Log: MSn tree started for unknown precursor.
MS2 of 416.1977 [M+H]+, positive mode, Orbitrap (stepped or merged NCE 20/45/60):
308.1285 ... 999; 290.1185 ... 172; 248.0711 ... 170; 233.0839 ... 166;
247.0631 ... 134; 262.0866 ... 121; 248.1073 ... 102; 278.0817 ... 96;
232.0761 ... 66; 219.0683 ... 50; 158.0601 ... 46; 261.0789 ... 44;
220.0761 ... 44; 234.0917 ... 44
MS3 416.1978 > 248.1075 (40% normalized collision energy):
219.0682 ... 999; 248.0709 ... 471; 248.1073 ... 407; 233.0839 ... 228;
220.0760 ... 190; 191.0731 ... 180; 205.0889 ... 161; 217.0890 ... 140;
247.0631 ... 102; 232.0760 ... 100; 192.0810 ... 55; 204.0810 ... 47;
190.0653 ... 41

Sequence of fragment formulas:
C25H26N3O3+ -(C8H12N2O2)-> C17H14NO+
Q: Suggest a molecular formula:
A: C25H25N3O3
Q: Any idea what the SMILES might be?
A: O(C)c1ccc(C(Nc2cc(C)ccn2)c2ccc3cccnc3c2O)cc1OCC
